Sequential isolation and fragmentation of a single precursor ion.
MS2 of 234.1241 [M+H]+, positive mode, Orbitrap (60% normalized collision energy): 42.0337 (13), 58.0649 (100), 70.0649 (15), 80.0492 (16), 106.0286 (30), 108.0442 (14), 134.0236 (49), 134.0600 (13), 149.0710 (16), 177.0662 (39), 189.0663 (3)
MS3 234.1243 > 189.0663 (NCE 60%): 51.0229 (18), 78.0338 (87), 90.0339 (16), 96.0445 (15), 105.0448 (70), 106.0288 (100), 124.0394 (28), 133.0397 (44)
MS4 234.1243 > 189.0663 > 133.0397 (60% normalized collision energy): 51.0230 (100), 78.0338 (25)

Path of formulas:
C12H16N3O2+ -(C2H7N)-> C10H9N2O2+ -(C3H4O)-> C7H5N2O+
Which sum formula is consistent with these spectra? C12H15N3O2
What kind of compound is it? Piperazines
Top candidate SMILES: CN1CCN(c2cccc3[nH]c(=O)oc23)CC1
Molecule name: Pardoprunox
